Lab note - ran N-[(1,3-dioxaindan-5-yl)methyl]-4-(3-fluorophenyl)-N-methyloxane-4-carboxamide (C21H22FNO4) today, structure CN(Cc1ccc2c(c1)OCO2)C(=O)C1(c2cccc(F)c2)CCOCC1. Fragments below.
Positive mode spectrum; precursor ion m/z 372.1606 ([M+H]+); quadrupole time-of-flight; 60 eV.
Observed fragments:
+++, above 30% of base peak: 135.044 [C8H7O2+]. ++, 5-30%: 77.039 [C6H5+]; 79.055 [C6H7+]; 105.034 [C7H5O+]; 109.045 [C7H6F+]. +, below 5%: 149.076 [C10H10F+].
